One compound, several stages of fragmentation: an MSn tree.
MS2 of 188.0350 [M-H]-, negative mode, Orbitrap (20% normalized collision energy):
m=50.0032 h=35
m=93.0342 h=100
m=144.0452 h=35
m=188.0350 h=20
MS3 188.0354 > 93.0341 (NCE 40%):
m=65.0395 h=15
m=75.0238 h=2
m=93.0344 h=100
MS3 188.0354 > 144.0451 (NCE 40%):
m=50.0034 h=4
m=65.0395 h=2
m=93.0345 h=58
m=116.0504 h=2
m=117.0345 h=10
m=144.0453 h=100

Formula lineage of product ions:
C10H6NO3- -(C4HNO2)-> C6H5O-
C10H6NO3- -(CO2)-> C9H6NO-
Q: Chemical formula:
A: C10H7NO3
Q: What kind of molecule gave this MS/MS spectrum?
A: Cinnamic acids and derivatives / Hydroxycinnamic acids and derivatives
Q: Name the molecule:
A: alpha-cyano-4-hydroxycinnamic acid
Q: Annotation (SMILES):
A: N#CC(=Cc1ccc(O)cc1)C(=O)O
